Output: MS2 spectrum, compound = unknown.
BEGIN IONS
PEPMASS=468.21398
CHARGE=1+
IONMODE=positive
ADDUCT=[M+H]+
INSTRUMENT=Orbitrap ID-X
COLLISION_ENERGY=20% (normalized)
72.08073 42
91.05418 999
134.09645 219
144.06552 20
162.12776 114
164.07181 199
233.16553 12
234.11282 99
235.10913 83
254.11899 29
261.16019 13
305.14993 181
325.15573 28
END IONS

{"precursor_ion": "C22H31FN3O7+", "formula": "C22H30FN3O7", "rdbe": "9", "class": "Organic acids and derivatives > Peptidomimetics > Hybrid peptides", "smiles": "COC(=O)CC(NC(=O)C(C)NC(=O)C(NC(=O)OCc1ccccc1)C(C)C)C(=O)CF"}
